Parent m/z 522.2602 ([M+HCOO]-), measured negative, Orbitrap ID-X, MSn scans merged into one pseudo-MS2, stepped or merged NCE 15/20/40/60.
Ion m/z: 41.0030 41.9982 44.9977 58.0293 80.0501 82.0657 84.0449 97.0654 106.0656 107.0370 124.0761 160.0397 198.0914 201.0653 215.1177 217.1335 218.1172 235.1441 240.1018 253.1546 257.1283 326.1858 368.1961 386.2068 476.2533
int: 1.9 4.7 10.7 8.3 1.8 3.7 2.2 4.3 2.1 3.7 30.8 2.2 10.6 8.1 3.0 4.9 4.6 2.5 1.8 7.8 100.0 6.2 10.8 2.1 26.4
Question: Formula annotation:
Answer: C28H35N3O4
Question: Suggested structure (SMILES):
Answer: COc1ccc(C(=O)N(C2CCCC2)C2(C(=O)NCc3ccccc3)CCN(C(C)=O)CC2)cc1
Question: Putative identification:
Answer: 1-ACETYL-N-BENZYL-4-(N-CYCLOPENTYL4-METHOXYBENZAMIDO)PIPERIDINE-4-CARBOXAMIDE
